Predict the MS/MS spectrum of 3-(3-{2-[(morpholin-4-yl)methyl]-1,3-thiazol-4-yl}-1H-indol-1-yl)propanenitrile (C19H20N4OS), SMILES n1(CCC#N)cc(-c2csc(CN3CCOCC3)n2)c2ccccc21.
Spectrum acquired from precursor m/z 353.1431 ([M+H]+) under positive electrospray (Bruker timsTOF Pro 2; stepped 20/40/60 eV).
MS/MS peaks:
266.0753 100 C15H12N3S+
100.0761 53 C5H10NO+
186.0377 50
353.1436 42 C19H21N4OS+
226.0560 41 C13H10N2S+
225.0484 24 C13H9N2S+
154.0658 9 C11H8N+
268.0728 7
213.0479 6 C12H9N2S+
239.0640 4 C14H11N2S+
70.0657 4 C4H8N+
188.0343 3
Collision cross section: 182.8
